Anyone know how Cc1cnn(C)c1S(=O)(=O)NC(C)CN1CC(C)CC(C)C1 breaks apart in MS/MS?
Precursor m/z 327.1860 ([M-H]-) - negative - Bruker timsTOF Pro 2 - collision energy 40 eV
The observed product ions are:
159.0232 100
327.1872 84
95.0619 37
174.0346 18
200.0497 6
233.1329 3
Collision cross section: 177.7
